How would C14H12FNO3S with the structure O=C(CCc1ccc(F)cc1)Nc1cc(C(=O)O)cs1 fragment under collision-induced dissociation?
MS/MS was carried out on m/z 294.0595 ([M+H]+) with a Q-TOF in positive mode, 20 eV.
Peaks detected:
SHORT [≤ 5 %] | 125.999, 151.055
MEDIUM [5–30 %] | 100.022, 103.054, 109.045, 294.061
TALL [> 30 %] | 123.061, 144.011
